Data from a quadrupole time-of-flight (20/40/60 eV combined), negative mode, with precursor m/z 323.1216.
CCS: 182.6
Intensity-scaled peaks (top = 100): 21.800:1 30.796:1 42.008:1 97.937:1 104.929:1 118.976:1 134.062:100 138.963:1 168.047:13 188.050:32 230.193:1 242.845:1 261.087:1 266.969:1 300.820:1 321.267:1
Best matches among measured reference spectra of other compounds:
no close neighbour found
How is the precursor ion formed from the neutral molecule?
[M-H]-
Formulas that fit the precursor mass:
C8H20ClF3N6O2 (+0.1 ppm), C16H18F2N2O3 (+1.0 ppm), C9H18F2N8OS (-1.1 ppm), C12H22F5O2P (+3.5 ppm), C11H18F6N2O2 (+5.0 ppm); 49 CHNOPSFCl formulas within 10 ppm
What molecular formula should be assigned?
C16H18F2N2O3
Determine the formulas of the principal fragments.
168.047 C8H7FNO2-
Propose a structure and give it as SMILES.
O=C(NCC(=O)N1CCOc2ccccc21)C1CCC(F)(F)C1
Putative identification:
N-[2-(3,4-dihydro-2H-1,4-benzoxazin-4-yl)-2-oxoethyl]-3,3-difluorocyclopentane-1-carboxamide
